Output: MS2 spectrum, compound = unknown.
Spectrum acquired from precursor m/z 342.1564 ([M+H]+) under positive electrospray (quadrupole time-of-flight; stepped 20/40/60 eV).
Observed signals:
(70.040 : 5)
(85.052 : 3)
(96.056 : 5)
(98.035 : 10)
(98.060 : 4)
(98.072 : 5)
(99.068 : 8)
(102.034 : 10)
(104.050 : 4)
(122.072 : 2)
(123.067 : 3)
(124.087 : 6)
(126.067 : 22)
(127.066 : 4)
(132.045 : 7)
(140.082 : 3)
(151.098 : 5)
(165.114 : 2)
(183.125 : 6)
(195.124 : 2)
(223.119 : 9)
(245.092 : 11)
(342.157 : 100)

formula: C17H19N5O3
smiles: CCn1cnnc1C1CN(C(=O)COc2ccc(C#N)cc2)CCO1
